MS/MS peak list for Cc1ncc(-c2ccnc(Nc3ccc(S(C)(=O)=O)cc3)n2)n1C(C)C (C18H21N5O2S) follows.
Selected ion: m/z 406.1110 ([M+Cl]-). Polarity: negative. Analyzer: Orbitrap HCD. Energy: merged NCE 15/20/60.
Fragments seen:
- low abundance, below 5%: 195.0226,248.0930,252.0882,291.1473
- less abundant, 5-30%: 249.1010,328.0858
- abundant, above 30% of base peak: 370.1324
